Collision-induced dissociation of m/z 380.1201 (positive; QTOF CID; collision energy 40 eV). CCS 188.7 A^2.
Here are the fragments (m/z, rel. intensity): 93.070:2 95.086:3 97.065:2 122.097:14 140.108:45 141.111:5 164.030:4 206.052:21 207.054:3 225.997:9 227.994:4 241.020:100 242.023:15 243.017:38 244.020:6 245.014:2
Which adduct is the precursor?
[M+H]+
Monoisotopic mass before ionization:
379.1121
What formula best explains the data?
C18H22ClN3O2S
Ion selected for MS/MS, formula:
C18H23ClN3O2S+
Key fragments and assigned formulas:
241.020 C10H10ClN2OS+; 225.997 C12H4NO2S+; 140.108 C8H14NO+; 122.097 C8H12N+; 95.086 C7H11+
Which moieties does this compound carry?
amide, methoxy, secondary amine, benzene ring, piperidine, thiazole, aryl chloride
Structure, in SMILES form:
C(=O)(CCC1CCNCC1)Nc1nc(-c2ccc(OC)c(Cl)c2)cs1
Name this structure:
N-[4-(3-chloro-4-methoxyphenyl)-1,3-thiazol-2-yl]-3-(piperidin-4-yl)propanamide
